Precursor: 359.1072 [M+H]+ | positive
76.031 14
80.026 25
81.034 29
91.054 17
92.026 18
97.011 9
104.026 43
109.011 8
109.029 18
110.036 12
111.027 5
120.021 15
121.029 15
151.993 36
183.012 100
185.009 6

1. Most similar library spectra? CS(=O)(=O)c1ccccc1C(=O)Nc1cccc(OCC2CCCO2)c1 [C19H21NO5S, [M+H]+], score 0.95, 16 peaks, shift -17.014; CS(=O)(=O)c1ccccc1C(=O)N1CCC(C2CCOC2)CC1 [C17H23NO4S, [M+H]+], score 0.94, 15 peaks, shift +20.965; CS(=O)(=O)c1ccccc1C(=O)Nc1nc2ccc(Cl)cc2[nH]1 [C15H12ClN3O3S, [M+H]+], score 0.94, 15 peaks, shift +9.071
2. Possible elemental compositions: C9H20FN6O4PS (+3.0 ppm), C18H18N2O4S (+3.3 ppm), C18H19ClN4S (-5.5 ppm); 118 CHNOPSFCl formulas within 10 ppm
3. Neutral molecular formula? C18H18N2O4S
4. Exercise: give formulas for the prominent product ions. 183.012 C8H7O3S+; 151.993 C7H4O2S+; 104.026 C7H4O+; 92.026 C6H4O+; 91.054 C7H7+
5. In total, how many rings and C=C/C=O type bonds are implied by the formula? 11
6. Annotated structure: c1cccc(C(=O)Nc2cccc(OCCCC#N)c2)c1S(C)(=O)=O
7. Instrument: Bruker timsTOF Pro 2
8. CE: 60 eV
9. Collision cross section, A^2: 177.8
